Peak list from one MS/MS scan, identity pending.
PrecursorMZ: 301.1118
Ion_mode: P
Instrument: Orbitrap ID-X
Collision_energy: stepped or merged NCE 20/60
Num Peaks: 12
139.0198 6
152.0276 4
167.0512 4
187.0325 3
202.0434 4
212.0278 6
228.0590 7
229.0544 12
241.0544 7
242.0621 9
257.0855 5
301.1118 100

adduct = [M+H]+
formula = C15H16N4OS
smiles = N(CC)(CCO)c1ncnc2c(-c3ccccc3)nsc12
